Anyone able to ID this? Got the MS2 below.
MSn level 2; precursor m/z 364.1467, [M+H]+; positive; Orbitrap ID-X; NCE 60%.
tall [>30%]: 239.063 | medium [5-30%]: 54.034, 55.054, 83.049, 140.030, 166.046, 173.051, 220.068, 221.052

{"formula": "C18H19F2N3O3", "smiles": "Cc1cn(-c2c(F)cccc2F)nc1C(=O)N1CCOCC12CCOC2"}
